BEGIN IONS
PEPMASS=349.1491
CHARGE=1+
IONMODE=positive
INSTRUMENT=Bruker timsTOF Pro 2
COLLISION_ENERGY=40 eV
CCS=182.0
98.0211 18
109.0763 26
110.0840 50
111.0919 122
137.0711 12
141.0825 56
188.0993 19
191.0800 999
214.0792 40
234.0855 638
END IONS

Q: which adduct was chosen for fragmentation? [M+H]+
Determine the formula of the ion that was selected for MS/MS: C14H20F3N4O3+
Annotate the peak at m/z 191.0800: C8H10F3N2+
From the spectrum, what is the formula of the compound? C14H19F3N4O3
Which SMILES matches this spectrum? Cc1c(C(NC(=O)NC2CC(C(=O)O)C2)C(F)(F)F)c(C)nn1C
